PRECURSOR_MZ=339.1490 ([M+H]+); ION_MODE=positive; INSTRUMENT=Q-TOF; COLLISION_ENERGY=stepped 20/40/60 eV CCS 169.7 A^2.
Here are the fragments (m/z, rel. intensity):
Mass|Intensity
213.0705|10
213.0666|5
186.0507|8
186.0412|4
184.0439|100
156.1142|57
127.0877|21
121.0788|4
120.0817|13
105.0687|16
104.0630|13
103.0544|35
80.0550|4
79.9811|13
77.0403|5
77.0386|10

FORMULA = C15H22N4O3S
SMILES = CC(NCc1nc(C(C)(C)C)no1)c1cccc(S(N)(=O)=O)c1
NAME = 3-(1-{[(3-tert-butyl-1,2,4-oxadiazol-5-yl)methyl]amino}ethyl)benzene-1-sulfonamide
